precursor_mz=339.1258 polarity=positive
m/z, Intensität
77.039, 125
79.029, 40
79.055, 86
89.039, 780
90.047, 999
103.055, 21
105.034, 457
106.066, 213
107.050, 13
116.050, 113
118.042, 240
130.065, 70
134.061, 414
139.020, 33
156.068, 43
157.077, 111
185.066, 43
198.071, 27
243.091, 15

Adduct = [M+H]+
Neutral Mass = 338.1179
Formula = C18H15FN4O2
Groups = amide, benzene ring, pyrazole, aryl fluoride
Smiles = NC(=O)c1ccc(NC(=O)c2ccc(Cn3cccn3)cc2)cc1F
Instrument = Bruker timsTOF Pro 2
Collision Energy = 60 eV
Ccs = 168.2
